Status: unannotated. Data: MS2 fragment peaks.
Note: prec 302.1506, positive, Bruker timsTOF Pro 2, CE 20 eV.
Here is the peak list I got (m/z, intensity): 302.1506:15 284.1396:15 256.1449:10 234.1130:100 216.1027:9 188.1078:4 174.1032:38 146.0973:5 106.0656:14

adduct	[M+H]+
neutral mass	301.1426
precursor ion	C16H20N3O3+
fragments	284.1396 C16H18N3O2+, 256.1449 C15H18N3O+, 234.1130 C13H16NO3+, 216.1027 C13H14NO2+, 188.1078 C12H14NO+, 174.1032 C10H12N3+, 146.0973 C10H12N+, 106.0656 C7H8N+
neutral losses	H2O (water) to 284.1396, CH2O2 (formic acid (or H2O + CO)) to 256.1449
formula	C16H19N3O3
rdbe	9
groups	carboxylic acid; amide; benzene ring; pyrazole
smiles	CC(C)(CC(=O)Nc1cccc(Cn2cccn2)c1)C(=O)O
